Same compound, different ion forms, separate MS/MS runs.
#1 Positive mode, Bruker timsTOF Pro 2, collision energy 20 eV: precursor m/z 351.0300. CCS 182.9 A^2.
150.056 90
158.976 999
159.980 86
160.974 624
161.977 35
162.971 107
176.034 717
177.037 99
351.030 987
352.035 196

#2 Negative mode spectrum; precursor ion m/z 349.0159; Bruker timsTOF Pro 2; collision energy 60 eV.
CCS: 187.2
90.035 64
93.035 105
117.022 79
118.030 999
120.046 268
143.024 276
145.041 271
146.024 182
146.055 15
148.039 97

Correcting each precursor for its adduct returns 350.0227 from 351.0300 as [M+H]+, 350.0232 from 349.0159 as [M-H]-.
formula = C16H12Cl2N2O3
fragments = from the [M-H]- precursor, 146.024 C8H4NO2-, 145.041 C8H5N2O-, 143.024 C8H3N2O-, 120.046 C7H6NO-, 118.030 C7H4NO-
smiles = O=C1COc2ccc(C(=O)NCc3ccc(Cl)cc3Cl)cc2N1
